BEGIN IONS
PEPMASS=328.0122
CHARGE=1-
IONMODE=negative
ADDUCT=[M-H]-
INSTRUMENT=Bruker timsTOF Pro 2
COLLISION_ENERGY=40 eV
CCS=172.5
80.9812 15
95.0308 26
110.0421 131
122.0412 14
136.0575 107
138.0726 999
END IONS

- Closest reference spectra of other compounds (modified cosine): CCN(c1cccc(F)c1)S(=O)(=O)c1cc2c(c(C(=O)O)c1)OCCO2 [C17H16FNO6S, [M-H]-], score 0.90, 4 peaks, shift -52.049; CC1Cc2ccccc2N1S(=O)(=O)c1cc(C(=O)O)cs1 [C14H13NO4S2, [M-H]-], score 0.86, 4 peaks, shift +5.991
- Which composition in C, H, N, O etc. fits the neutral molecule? C13H12FNO4S2
- Assign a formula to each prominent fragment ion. 138.0726 C8H9FN-; 136.0575 C8H7FN-; 110.0421 C6H5FN-
- SMILES: CCN(c1cccc(F)c1)S(=O)(=O)c1cc(C(=O)O)cs1
